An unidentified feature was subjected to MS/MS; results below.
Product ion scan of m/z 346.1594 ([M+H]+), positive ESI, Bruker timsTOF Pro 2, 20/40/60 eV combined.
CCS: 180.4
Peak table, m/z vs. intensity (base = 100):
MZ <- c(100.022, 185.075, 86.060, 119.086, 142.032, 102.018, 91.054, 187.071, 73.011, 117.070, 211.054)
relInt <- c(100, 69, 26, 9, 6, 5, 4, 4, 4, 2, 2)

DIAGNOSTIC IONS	91.054 = benzyl/tropylium
FORMULA	C18H23N3O2S
RDBE	9
GROUPS	urea, benzene ring, morpholine, thiazole
SMILES	C(C)c1ccccc1CNC(=O)N1CCOCC1c1nc(C)cs1
